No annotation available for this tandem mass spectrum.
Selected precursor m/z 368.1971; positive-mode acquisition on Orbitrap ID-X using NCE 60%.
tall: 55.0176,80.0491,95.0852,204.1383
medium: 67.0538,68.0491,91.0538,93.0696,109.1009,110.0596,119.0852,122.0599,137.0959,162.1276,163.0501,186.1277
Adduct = [M+H]+
Formula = C21H25N3O3
Rdbe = 11
Smiles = O=C(CC1(Cn2cccc2)CCCCC1)Nc1ccc2c(c1)OCC(=O)N2
